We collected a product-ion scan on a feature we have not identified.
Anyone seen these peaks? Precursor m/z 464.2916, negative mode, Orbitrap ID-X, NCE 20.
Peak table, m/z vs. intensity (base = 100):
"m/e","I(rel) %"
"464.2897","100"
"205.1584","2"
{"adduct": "[M-H]-", "formula": "C28H39N3O3", "groups": "ketone, phenol, alcohol, benzene ring, imidazole", "smiles": "Cc1cc2nc(NCCCO)n(CC(=O)c3cc(C(C)(C)C)c(O)c(C(C)(C)C)c3)c2cc1C"}
